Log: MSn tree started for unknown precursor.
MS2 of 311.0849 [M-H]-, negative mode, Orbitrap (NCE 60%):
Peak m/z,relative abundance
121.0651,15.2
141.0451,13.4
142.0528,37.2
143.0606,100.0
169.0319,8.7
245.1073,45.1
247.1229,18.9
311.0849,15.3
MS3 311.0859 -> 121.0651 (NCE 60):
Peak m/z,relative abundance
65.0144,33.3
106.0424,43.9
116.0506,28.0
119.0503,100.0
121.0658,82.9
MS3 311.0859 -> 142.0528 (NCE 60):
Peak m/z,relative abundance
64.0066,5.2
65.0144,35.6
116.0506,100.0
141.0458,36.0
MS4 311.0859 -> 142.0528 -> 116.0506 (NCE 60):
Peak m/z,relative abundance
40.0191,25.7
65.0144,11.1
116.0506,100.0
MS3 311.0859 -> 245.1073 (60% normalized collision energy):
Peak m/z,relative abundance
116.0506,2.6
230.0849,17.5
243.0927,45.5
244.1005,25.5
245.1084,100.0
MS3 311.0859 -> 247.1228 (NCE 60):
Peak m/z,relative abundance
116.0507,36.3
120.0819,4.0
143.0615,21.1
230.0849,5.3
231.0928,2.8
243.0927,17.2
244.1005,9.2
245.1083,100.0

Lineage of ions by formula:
C17H15N2O2S- -(C8H9O2S)-> C9H6N2- -(CN)-> C8H6N-
1. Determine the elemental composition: C17H16N2O2S
2. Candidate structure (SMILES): Cc1ccc(S(=O)(=O)Nc2cnc3ccccc3c2)cc1C
